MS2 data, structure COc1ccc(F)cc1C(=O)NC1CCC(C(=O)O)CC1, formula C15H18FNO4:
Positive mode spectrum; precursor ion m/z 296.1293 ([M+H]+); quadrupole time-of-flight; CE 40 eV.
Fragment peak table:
81.0700 <116> 95.0295 <95> 97.0446 <49> 110.0167 <57> 125.0399 <27> 138.0118 <45> 153.0348 <999>
